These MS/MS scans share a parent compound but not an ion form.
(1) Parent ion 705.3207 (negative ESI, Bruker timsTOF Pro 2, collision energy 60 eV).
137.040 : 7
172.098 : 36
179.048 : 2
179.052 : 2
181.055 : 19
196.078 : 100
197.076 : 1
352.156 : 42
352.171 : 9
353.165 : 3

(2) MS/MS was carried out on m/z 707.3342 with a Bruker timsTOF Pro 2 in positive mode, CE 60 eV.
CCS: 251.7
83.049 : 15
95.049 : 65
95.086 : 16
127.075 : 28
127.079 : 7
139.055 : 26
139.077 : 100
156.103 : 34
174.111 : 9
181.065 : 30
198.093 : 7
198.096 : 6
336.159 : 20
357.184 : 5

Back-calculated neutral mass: 353.1640 from 705.3207 as [2M-H]-, 353.1635 from 707.3342 as [2M+H]+.
FORMULA: C18H24FNO5
FRAGMENTS: from the [2M-H]- precursor, 196.078 C10H11FNO2-; 181.055 C9H8FNO2-; 172.098 C8H14NO3-; 137.040 C8H6FO-
SMILES: COc1ccc(CCC(=O)NCC(C(=O)O)C2CCOCC2)cc1F
